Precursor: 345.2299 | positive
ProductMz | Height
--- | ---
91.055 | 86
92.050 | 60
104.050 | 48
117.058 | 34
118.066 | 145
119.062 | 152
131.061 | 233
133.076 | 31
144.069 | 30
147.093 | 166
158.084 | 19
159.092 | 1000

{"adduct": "[M+H]+", "neutral_mass": "344.2212", "formula": "C19H28N4O2", "fragments": "159.092 C10H11N2+, 147.093 C9H11N2+, 131.061 C8H7N2+", "smiles": "CCn1c(CN(C)C(=O)CNC(=O)CC(C)(C)C)nc2ccccc21", "instrument": "Bruker timsTOF Pro 2", "collision_energy": "60 eV"}
